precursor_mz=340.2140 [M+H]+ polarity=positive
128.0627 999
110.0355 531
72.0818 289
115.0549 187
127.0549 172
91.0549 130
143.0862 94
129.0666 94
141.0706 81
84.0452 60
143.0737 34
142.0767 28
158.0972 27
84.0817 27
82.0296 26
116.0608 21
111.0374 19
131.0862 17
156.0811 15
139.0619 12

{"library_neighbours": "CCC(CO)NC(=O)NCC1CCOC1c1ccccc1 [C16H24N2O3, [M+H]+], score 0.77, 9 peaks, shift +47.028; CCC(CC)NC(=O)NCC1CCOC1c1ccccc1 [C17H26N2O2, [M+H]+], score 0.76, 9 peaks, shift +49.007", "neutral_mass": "339.2059", "formula": "C19H25N5O", "precursor_ion": "C19H26N5O+", "fragments": "128.0627 C10H8+; 110.0355 C4H4N3O+; 72.0818 C4H10N+", "rdbe": "10", "name": "1-(1-methyl-1H-1,2,3-triazole-4-carbonyl)-4-phenyl-4-(pyrrolidin-1-yl)piperidine", "smiles": "Cn1cc(C(=O)N2CCC(c3ccccc3)(N3CCCC3)CC2)nn1", "instrument": "Bruker timsTOF Pro 2", "collision_energy": "60 eV", "ccs": "177.0"}
